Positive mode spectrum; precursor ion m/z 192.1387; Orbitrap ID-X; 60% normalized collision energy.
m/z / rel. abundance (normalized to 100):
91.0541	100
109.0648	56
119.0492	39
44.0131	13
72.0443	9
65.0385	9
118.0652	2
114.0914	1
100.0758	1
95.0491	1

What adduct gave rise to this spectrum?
[M+H]+
Monoisotopic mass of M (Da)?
191.1310
Looking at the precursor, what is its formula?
C12H18NO+
List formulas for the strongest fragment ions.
119.0492 C8H7O+; 91.0541 C7H7+; 72.0443 C3H6NO+
Note: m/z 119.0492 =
C8H7O+
Which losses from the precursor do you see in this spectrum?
C4H11N (diethylamine) to 119.0492
Suggest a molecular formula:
C12H17NO
Hydrogen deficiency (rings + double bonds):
5
Identify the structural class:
Benzenoids > Benzene and substituted derivatives > Toluenes
Substructure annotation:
amide; benzene ring
Deduced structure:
CCN(CC)C(=O)c1cccc(C)c1
Identify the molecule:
Diethyltoluamide
